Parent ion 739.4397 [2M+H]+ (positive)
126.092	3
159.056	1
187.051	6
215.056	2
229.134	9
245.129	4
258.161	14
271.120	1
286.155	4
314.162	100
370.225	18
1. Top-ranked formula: C20H27N5O2
2. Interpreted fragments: 370.225 C20H28N5O2+, 314.162 C16H20N5O2+, 229.134 C14H17N2O+
3. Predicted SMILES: n1nn(C(C)(C)C)cc1C(=O)Nc1ccc(C(=O)N2CCCCCC2)cc1
4. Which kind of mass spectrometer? Bruker timsTOF Pro 2
5. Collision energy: 60 eV
6. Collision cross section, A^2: 292.2
